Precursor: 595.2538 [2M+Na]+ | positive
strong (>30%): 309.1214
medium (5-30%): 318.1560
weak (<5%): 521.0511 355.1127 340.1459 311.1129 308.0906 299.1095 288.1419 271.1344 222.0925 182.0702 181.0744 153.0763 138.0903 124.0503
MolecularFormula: C16H18N2O3
Identify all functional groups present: amide; alcohol; benzene ring; pyridine
Write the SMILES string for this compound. O=C(NCC1(O)CCCC1)c1c[nH]c(=O)c2ccccc12
Instrument: Bruker timsTOF Pro 2
Collision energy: 20/40/60 eV combined
Collision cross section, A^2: 204.6
